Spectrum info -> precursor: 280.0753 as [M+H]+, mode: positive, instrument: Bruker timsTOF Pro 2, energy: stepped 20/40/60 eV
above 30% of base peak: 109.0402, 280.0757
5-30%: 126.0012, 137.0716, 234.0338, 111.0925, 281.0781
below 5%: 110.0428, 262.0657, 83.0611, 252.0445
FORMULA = C12H13N3O3S
SMILES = CCn1nc(C)cc1C(=O)Nc1cc(C(=O)O)cs1
